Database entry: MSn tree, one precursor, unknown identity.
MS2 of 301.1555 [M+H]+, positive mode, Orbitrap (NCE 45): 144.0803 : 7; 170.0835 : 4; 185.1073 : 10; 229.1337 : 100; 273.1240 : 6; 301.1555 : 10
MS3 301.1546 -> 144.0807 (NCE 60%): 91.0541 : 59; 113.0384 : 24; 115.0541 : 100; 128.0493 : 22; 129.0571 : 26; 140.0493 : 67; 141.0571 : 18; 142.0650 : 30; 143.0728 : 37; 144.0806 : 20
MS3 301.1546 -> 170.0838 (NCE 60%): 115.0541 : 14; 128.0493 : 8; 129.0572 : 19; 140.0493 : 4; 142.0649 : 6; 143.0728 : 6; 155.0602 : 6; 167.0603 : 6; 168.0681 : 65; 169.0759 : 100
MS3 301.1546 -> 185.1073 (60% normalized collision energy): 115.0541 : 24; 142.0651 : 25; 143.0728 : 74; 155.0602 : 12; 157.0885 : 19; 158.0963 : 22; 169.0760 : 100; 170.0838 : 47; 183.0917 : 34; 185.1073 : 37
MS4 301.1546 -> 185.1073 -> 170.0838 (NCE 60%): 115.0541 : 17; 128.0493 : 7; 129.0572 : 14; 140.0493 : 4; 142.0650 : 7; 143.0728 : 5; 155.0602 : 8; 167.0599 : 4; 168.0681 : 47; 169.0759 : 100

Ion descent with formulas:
C17H21N2O3+ -(C7H11NO3)-> C10H10N+
C17H21N2O3+ -(C6H11O3)-> C11H10N2+
C17H21N2O3+ -(C5H8O3)-> C12H13N2+ -(CH3)-> C11H10N2+
formula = C17H20N2O3
smiles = CCOC(=O)c1cnc2ccc(C)cc2c1N1CCOCC1
